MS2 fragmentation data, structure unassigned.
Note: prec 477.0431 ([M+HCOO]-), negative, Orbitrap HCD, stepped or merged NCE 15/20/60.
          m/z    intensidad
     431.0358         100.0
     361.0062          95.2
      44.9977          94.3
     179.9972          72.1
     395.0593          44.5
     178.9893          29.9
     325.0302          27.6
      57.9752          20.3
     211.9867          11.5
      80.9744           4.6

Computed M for [M+HCOO]-: 477.0431 - 44.9982 = 432.0449
5 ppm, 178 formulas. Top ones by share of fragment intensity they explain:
C22H13ClN4O2S +0.3 ppm, 100%
C14H14ClF5N4O2S +0.7 ppm, 100%
C21H13N4O3PS +0.7 ppm, 100%
C11H18ClFN6O5S2 -0.9 ppm, 100%
Tied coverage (C14H14ClF5N4O2S / C22H13ClN4O2S). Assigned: C14H14ClF5N4O2S | +0.7 ppm | RDBE 7
Consistent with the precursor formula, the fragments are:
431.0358 C14H13ClF5N4O2S-, loss of formic acid from the adduct (CH2O2)
395.0593 C14H12F5N4O2S-, loss of CH3ClO2
What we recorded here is Padsevonil, with formula C14H14ClF5N4O2S and SMILES COCc1nn2c(CN3CC(CC(F)(F)Cl)CC3=O)c(C(F)(F)F)nc2s1.
